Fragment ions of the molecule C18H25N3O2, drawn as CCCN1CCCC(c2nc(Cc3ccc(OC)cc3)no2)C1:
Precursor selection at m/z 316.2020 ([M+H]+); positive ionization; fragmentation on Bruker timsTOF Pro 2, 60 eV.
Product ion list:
ABUNDANT, > 30 %: [121.0656]
LESS ABUNDANT, 5–30 %: [77.0396 78.0473 91.0552]
LOW ABUNDANCE, ≤ 5 %: [106.0423]
